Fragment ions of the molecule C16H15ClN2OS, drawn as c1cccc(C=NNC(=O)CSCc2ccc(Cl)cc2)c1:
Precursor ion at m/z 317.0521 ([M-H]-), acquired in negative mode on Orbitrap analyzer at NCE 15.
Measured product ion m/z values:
58.029:3 C2H4NO-,
91.055:7 C7H7-,
119.061:100 C7H7N2-,
161.071:24 C9H9N2O-,
283.063:13,
317.051:27 C16H14ClN2OS-
